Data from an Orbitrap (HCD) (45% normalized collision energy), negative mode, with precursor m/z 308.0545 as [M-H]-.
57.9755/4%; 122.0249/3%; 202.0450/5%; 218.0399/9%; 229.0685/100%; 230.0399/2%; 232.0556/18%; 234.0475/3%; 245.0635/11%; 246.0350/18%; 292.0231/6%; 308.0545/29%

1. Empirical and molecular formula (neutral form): C13H15N3O2S2
2. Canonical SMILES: c1(S(C)(=O)=O)ccc(Nc2nc(SC)ncc2C)cc1
3. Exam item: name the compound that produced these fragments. N-(4-methanesulfonylphenyl)-5-methyl-2-(methylsulfanyl)pyrimidin-4-amine
